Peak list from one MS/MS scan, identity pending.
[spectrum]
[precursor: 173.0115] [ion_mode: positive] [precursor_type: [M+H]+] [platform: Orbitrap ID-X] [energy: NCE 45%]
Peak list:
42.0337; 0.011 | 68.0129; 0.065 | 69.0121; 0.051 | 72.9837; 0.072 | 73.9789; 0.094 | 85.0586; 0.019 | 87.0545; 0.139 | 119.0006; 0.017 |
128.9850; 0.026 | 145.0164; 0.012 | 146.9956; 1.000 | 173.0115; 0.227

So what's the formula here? C6H5ClN2O2
Deduced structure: c12nnc(Cl)cc1OCCO2
